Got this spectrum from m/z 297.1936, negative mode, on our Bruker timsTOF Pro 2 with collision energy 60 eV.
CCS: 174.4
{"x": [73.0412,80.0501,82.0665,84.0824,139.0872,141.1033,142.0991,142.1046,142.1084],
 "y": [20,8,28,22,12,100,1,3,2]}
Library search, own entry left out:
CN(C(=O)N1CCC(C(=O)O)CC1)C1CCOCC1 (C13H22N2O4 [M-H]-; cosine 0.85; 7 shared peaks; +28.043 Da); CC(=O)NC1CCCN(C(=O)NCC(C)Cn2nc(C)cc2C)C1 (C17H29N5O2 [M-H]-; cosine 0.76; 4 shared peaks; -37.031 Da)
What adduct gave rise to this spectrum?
[M-H]-
Candidate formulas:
C14H26N4O3 (+1.3 ppm), C9H27ClN8O (+4.2 ppm), C8H27N8O2P (+4.8 ppm), C14H29ClF2N2 (+7.2 ppm); 9 CHNOPSFCl formulas within 10 ppm
Formula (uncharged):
C14H26N4O3
Report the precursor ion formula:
C14H25N4O3-
What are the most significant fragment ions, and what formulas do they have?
141.1033 C7H13N2O-, 139.0872 C7H11N2O-, 84.0824 C5H10N-, 82.0665 C5H8N-, 80.0501 C5H6N-, 73.0412 C2H5N2O-
Which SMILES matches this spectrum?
C1CCC(NC(=O)CNC(=O)NCC(=O)N(CC)CC)C1
